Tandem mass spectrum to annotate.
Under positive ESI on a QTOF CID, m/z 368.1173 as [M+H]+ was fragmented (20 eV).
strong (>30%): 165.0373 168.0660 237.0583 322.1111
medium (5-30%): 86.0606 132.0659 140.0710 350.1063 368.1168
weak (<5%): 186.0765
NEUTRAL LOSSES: H2O (water) to 350.1063; CH2O2 (formic acid (or H2O + CO)) to 322.1111
FORMULA: C17H21NO6S
GROUPS: carboxylic acid; amide; benzene ring; morpholine
SMILES: O=C(O)C1COCCN1C(=O)CCS(=O)(=O)c1ccc2c(c1)CCC2
NAME: 4-[3-(2,3-dihydro-1H-indene-5-sulfonyl)propanoyl]morpholine-3-carboxylic acid
